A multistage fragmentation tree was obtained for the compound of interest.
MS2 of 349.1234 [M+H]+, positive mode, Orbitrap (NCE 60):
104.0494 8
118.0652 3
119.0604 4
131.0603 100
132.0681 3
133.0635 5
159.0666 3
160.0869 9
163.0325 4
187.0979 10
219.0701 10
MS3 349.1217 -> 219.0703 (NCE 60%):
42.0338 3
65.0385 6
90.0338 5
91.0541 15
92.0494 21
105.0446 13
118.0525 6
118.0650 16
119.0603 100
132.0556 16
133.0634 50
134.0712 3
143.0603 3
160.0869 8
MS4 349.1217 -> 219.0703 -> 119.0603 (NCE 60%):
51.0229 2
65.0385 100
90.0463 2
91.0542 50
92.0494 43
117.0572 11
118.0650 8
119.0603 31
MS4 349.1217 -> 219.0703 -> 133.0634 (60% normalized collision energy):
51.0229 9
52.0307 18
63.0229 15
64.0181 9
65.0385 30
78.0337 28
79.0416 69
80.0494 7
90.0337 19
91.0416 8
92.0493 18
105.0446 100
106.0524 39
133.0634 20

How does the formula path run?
C18H17N6S+ -(C8H6N2)-> C10H11N4S+ -(C3H4N2S)-> C7H7N2+
Neutral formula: C18H16N6S. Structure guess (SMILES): n1(CC)c2ccccc2n2c(SCc3nc4ccccc4[nH]3)nnc12.
